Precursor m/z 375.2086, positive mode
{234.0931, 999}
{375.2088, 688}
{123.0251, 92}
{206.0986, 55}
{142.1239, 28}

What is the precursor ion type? [M+H]+. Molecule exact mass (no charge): 374.2006. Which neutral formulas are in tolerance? C21H27FN2O3 (+2.0 ppm), C16H33F2O5P (-5.5 ppm), C16H27F5N2O2 (+5.5 ppm); 62 CHNOPSFCl formulas within 10 ppm. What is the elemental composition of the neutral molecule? C21H27FN2O3. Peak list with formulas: 234.0931 C13H13FNO2+, 206.0986 C12H13FNO+, 123.0251 C7H4FO+. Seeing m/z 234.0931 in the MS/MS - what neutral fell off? C8H15NO. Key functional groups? amide, benzene ring, piperidine, morpholine, aryl fluoride. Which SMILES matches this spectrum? N1(C(=O)c2ccc(F)cc2)CCCC(C(=O)N2CCOC3CCCCC32)C1. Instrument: Bruker timsTOF Pro 2. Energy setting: 20 eV. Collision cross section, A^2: 190.9.
